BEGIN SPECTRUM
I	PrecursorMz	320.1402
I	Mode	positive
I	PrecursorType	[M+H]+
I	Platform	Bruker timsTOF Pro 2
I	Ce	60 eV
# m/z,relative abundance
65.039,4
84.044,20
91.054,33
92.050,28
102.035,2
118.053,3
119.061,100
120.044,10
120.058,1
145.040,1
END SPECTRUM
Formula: C19H17N3O2
Smiles: Cc1cc(=O)[nH]c(-c2ccc(NC(=O)Cc3ccccc3)cc2)n1
